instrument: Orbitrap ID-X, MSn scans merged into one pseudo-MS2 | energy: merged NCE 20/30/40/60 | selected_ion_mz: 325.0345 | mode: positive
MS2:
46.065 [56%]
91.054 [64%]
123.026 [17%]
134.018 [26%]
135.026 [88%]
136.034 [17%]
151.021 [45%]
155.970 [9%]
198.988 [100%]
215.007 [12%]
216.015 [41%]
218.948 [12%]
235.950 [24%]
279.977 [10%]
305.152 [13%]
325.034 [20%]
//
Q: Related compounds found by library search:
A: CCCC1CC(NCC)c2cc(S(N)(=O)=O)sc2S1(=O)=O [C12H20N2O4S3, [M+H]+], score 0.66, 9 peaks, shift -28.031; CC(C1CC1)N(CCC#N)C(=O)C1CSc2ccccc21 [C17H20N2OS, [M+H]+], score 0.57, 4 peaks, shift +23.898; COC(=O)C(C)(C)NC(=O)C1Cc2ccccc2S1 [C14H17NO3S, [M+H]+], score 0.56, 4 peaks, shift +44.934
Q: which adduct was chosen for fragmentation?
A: [M+H]+
Q: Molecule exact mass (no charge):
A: 324.0272
Q: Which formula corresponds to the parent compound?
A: C10H16N2O4S3
Q: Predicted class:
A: Organoheterocyclic compounds > Thiophenes > 2,3,5-trisubstituted thiophenes
Q: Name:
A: dorzolamide
Q: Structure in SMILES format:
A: CCNC1CC(C)S(=O)(=O)c2sc(S(N)(=O)=O)cc21
